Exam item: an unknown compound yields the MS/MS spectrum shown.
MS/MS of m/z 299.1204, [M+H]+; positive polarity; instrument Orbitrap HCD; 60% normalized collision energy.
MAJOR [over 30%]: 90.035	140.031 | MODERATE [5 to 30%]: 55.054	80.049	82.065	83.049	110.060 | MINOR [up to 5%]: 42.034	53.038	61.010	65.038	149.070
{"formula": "C11H17F3N2O4", "smiles": "COC1(C(=O)O)CCN(C(=O)N(C)CC(F)(F)F)CC1"}
